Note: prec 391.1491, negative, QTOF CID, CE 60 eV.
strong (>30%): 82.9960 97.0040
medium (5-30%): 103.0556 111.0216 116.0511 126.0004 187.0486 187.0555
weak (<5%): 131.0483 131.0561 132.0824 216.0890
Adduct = [M-H]-
Neutral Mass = 392.1558
Precursor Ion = C23H23N2O2S-
Fragments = 126.0004 C5H4NOS-, 116.0511 C8H6N-, 103.0556 C8H7-, 82.9960 C4H3S-
Formula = C23H24N2O2S
Rdbe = 13
Groups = amide; benzene ring; thiophene
Smiles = Cc1cccc(C(C)NC(=O)C(Cc2ccccc2)NC(=O)c2cccs2)c1
